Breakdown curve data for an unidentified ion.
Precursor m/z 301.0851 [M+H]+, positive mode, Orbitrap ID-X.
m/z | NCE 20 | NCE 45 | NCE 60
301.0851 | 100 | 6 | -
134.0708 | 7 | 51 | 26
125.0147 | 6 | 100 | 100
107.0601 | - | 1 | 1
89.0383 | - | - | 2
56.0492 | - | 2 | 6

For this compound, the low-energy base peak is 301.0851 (C15H14ClN4O+) and the high-energy base peak is 125.0147 (C7H6Cl+).
Fragments	134.0708 C7H8N3+; 125.0147 C7H6Cl+
Formula	C15H13ClN4O
Name	N-[(2-chlorophenyl)methyl]-2-methylimidazo[1,2-b]pyridazine-6-carboxamide
Smiles	Cc1cn2nc(C(=O)NCc3ccccc3Cl)ccc2n1
